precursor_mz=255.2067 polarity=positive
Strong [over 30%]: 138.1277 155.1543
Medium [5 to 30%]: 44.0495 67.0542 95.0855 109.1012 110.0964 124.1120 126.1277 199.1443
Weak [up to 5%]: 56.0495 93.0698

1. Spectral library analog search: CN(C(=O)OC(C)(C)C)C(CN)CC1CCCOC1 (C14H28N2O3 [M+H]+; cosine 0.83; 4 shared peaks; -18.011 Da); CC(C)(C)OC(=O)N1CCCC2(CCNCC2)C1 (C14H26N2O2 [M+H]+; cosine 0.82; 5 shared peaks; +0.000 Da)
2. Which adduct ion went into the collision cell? [M+H]+
3. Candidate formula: C14H26N2O2
4. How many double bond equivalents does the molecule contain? 3
5. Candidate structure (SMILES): C12(CCCNC1)CCN(C(=O)OC(C)(C)C)CC2
6. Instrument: Orbitrap ID-X
7. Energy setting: 60% (normalized)
